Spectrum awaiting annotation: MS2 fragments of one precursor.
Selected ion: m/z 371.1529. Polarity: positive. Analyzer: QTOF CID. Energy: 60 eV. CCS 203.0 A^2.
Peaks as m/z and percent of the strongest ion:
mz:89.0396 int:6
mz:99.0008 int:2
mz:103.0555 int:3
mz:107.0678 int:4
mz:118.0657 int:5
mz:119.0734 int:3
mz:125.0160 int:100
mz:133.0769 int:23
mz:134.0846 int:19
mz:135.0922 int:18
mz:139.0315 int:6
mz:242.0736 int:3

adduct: [M+H]+
precursor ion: C21H24ClN2O2+
fragments: 135.0922 C8H11N2+; 134.0846 C8H10N2+; 133.0769 C8H9N2+; 125.0160 C7H6Cl+; 89.0396 C7H5+
formula: C21H23ClN2O2
rdbe: 11
smiles: c1cc(NC(=O)C(c2ccc(Cl)cc2)C(C)C)cc2c1N(C(C)=O)CC2
name: N-(1-acetyl-2,3-dihydro-1H-indol-5-yl)-2-(4-chlorophenyl)-3-methylbutanamide
